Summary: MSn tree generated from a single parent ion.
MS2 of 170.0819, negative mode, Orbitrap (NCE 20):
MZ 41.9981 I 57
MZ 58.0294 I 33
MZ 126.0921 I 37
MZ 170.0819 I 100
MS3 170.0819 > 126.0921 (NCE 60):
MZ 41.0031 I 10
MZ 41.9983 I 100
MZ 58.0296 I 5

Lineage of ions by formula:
C8H12NO3- -(CO2)-> C7H12NO-
1. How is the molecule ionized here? [M-H]-
2. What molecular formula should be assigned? C8H13NO3
3. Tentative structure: O=C1CCCCC(CC(=O)O)N1
4. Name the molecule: 2-(7-oxoazepan-2-yl)acetic acid
